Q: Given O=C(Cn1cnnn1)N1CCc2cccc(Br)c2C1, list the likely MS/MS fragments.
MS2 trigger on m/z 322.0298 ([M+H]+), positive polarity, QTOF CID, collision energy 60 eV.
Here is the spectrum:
130.0657 100 C9H8N+
115.0546 57 C9H7+
116.0624 56 C9H8+
207.9770 39 C9H7BrN+
209.9917 31 C9H9BrN+
129.0576 28 C9H7N+
144.0825 23 C10H10N+
182.9814 22 C8H8Br+
104.0625 22 C8H8+
118.0780 14 C9H10+
224.0073 10 C10H11BrN+
103.0547 8 C8H7+
192.9648 6 C9H6Br+
194.9675 6 C8H6BrN+
78.0467 6 C6H6+
102.0468 5 C8H6+
195.9884 5 C9H9Br+
77.0394 3 C6H5+
118.0645 3
91.0545 2 C7H7+
